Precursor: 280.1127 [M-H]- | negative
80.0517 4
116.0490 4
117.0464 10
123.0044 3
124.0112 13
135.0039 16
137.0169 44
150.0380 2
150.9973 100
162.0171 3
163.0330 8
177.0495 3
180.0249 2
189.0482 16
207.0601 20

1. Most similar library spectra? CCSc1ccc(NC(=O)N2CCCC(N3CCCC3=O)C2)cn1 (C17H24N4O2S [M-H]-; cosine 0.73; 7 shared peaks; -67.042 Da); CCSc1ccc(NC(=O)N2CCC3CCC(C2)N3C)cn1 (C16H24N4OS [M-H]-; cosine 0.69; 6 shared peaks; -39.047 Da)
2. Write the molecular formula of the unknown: C13H19N3O2S
3. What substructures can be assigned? alcohol; urea; thioether; pyridine; piperidine
4. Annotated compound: N-[6-(ethylsulfanyl)pyridin-3-yl]-3-hydroxypiperidine-1-carboxamide
5. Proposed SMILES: CCSc1ccc(NC(=O)N2CCCC(O)C2)cn1
6. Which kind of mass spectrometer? Bruker timsTOF Pro 2
7. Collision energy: 60 eV
8. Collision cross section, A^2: 181.2
